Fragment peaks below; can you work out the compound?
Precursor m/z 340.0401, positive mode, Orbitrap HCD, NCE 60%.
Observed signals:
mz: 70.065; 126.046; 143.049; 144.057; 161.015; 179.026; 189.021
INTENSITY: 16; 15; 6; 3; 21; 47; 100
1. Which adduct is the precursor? [M+H]+
2. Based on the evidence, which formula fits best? C15H14ClNO4S
3. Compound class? Naphthalene sulfonic acids and derivatives
4. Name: 1-[(8-chloro-1-naphthyl)sulfonyl]proline
5. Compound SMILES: O=C(O)C1CCCN1S(=O)(=O)c1cccc2cccc(Cl)c12
